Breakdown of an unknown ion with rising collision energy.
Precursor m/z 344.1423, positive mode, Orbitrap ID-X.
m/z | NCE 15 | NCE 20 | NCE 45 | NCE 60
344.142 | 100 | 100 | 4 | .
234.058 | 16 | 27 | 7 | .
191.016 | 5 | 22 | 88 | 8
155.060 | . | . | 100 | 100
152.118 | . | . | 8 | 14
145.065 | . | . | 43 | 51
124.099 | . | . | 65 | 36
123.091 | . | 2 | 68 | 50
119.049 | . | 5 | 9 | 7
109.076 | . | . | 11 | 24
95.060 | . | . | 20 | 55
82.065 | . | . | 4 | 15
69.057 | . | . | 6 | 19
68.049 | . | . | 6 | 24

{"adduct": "[M+H]+", "fragments": "234.058 C12H12NO2S+; 191.016 C10H7O2S+; 152.118 C8H14N3+; 124.099 C7H12N2+; 123.091 C7H11N2+; 109.076 C6H9N2+; 95.060 C5H7N2+", "formula": "C18H21N3O2S", "smiles": "CCn1cc(CN(C)S(=O)(=O)c2ccc3ccccc3c2)c(C)n1"}
